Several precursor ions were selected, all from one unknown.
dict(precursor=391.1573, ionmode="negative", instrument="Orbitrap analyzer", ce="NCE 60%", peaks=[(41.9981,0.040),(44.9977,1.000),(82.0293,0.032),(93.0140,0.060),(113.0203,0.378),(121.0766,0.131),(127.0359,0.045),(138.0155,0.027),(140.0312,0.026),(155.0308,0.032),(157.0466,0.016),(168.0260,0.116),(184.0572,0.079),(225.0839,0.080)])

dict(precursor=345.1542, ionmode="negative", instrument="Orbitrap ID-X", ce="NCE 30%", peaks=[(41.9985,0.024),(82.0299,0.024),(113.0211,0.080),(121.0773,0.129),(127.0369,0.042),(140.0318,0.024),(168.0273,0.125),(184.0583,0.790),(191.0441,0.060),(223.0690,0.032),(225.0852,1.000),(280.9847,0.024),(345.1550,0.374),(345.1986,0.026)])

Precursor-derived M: 346.1591 from 391.1573 as [M+HCOO]-, 346.1615 from 345.1542 as [M-H]-.
1. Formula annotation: C18H20F2N4O
2. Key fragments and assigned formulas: from the [M-H]- precursor, 225.0852 C11H11F2N2O-; 184.0583 C9H8F2NO-; 168.0273 C8H4F2NO-; 121.0773 C7H9N2-; 113.0211 C6H3F2-
3. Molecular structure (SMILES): C(C(=O)NCc1cc(F)cc(F)c1)N1CCn2nc(C3CC3)cc2C1
